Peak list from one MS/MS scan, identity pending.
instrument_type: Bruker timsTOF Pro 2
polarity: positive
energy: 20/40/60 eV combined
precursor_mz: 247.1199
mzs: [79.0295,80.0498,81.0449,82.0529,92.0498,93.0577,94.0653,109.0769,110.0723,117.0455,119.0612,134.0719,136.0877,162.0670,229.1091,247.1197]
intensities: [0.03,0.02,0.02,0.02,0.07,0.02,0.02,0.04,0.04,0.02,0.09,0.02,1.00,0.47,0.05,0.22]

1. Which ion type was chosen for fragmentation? [M+H]+
2. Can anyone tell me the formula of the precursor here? C12H15N4O2+
3. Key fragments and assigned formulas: 162.0670 C8H8N3O+; 136.0877 C7H10N3+; 119.0612 C7H7N2+
4. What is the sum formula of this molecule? C12H14N4O2
5. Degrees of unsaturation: 8
6. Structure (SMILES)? C1CC1c1ccc(NC(=O)NCC#CCO)nn1
